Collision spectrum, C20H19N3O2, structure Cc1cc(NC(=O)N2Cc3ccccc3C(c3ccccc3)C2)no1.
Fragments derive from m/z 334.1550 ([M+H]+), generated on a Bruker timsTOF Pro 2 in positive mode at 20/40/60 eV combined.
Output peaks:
91.0549	14	C7H7+
115.0548	65	C9H7+
125.0353	16	C5H5N2O2+
178.0784	77	C14H10+
193.1019	100	C15H13+
210.1285	28	C15H16N+
236.1080	17	C16H14NO+
334.1553	91	C20H20N3O2+
Collision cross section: 171.8
